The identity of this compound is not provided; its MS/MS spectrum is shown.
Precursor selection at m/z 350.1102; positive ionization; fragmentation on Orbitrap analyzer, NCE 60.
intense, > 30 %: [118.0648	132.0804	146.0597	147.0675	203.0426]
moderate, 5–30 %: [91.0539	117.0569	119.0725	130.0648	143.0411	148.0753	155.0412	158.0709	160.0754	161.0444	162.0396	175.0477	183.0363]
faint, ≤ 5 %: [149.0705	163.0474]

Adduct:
[M+H]+
Calculated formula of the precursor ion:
C17H15F3N3O2+
Predicted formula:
C17H14F3N3O2
Top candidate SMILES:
Cn1ccc2c(OCC(=O)Nc3ccc(C(F)(F)F)nc3)cccc21
Exam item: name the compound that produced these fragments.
EiM08-38345
